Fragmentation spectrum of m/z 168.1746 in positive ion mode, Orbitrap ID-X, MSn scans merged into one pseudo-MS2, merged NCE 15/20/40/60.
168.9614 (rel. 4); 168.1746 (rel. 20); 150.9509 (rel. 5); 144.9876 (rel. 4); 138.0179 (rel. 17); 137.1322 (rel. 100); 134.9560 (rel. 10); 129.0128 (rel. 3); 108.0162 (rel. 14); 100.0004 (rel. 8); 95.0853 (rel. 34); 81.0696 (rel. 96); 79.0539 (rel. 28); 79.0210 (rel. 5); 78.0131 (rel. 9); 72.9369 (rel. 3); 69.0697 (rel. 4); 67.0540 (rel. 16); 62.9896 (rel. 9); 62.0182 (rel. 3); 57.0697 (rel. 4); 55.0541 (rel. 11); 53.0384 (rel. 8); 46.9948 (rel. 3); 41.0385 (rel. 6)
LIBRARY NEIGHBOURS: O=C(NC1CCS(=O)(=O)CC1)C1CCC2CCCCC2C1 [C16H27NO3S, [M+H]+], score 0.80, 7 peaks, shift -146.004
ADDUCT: [M+H]+
FORMULA: C11H21N
NP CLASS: Terpenoids; Monoterpenoids; Camphane monoterpenoids
SMILES: CNC1(C)C2CCC(C2)C1(C)C
NAME: N,2,3,3-tetramethylbicyclo[2.2.1]heptan-2-amine
REPORTED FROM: Wettsteinia inversa
